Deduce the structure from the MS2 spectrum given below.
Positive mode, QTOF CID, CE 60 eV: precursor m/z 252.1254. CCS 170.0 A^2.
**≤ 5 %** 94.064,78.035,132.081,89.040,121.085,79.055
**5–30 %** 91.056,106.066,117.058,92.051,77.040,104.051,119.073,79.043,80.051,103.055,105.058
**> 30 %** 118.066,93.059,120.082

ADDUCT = [M+H]+
FORMULA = C14H13N5
SMILES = n1ccc(C2CCN(c3cnc(C#N)cn3)C2)cc1
NAME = 5-[3-(pyridin-4-yl)pyrrolidin-1-yl]pyrazine-2-carbonitrile
